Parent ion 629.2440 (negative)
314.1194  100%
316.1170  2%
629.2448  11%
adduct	[2M-H]-
neutral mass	315.1253
formula	C13H21N3O4S
precursor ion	C26H41N6O8S2-
rdbe	5
instrument	Bruker timsTOF Pro 2
collision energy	20 eV
ccs	236.6
